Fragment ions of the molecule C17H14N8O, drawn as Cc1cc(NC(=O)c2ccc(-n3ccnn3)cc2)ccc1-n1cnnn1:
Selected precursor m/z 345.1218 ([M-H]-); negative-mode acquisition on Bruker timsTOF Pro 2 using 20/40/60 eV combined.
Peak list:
115.042 5
116.050 33
117.048 4
129.046 3
144.057 10
145.064 23
158.036 10
172.052 83
248.084 3
249.091 19
262.099 4
289.110 100
290.107 30
302.094 6
317.117 14
345.123 15
